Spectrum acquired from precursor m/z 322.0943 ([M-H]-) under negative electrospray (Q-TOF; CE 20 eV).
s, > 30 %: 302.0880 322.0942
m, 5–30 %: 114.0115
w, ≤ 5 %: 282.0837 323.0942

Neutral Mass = 323.1012
Formula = C13H17ClF3N3O
Fragments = 302.0880 C13H15ClF2N3O-, 114.0115 C5H5ClN-
Neutral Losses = FH (hydrogen fluoride) to 302.0880
Smiles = Cn1cc(Cl)cc1C(=O)NC1CCCN(CC(F)(F)F)C1
Name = 4-chloro-1-methyl-N-[1-(2,2,2-trifluoroethyl)piperidin-3-yl]-1H-pyrrole-2-carboxamide
